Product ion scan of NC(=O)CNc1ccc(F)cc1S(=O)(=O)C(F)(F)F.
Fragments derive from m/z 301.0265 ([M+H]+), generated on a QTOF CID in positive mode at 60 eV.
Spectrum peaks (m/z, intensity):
{"ms2": [[122.0404,100],[96.0373,15],[95.0296,8],[124.0550,3]]}
Collision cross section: 153.9
